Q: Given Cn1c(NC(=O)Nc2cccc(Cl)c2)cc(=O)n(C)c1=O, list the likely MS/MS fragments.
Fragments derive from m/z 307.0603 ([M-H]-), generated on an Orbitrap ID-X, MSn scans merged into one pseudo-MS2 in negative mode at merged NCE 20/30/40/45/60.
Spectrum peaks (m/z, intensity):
Product m/z & rel. int. \\
40.019 & 131 \\
64.007 & 342 \\
65.014 & 173 \\
65.998 & 631 \\
79.030 & 445 \\
97.041 & 383 \\
126.011 & 76 \\
139.030 & 83 \\
154.062 & 310 \\
175.007 & 641 \\
250.038 & 754 \\
307.059 & 1000 \\
